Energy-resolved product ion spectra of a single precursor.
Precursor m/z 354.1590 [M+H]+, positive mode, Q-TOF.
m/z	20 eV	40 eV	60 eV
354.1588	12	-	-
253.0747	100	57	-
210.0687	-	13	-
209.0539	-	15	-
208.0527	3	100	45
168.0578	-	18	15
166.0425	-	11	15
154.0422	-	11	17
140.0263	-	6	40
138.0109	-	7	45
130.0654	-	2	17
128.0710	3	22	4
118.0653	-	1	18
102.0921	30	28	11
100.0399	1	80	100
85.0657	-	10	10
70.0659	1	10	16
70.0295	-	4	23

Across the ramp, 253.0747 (C12H14ClN2O2+) is the base peak at the low end and 100.0399 (C4H6NO2+) at the high end.
- Write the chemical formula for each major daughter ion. 253.0747 C12H14ClN2O2+, 210.0687 C11H13ClNO+, 208.0527 C11H11ClNO+, 168.0578 C9H11ClN+, 166.0425 C9H9ClN+, 154.0422 C8H9ClN+, 140.0263 C7H7ClN+, 138.0109 C7H5ClN+
- Neutral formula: C17H24ClN3O3
- Any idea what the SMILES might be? COC1CCN(C(=O)NCC2CN(c3ccc(Cl)cc3)CCO2)C1
